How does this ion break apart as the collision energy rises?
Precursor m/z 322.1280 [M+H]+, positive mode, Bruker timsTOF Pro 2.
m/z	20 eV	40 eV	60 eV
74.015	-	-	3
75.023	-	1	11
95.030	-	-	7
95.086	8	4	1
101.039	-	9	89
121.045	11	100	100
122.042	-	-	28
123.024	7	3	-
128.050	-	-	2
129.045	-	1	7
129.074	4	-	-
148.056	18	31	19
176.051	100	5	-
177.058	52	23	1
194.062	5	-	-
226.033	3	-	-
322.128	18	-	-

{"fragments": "177.058 C10H8FNO+; 176.051 C10H7FNO+; 148.056 C9H7FN+; 75.023 C6H3+", "formula": "C17H20FNO2S", "smiles": "O=S(Cc1coc(-c2cccc(F)c2)n1)CC1CCCCC1"}
